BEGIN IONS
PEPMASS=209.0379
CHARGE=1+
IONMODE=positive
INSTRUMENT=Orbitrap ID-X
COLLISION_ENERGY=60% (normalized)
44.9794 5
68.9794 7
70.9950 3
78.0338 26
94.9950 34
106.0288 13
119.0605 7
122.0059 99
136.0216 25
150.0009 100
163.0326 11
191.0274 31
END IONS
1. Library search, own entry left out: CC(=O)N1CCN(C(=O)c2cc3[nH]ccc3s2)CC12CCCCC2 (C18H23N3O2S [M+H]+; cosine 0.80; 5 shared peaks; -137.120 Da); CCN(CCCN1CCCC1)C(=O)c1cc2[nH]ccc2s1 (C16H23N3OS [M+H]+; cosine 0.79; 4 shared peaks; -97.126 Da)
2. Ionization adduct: [M+H]+
3. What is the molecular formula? C9H8N2O2S
4. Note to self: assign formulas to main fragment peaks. 191.0274 C9H7N2OS+; 163.0326 C8H7N2S+; 78.0338 C5H4N+; 68.9794 C3HS+
5. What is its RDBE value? 7
6. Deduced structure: O=C(O)c1c[nH]cc1-c1csc(C)n1
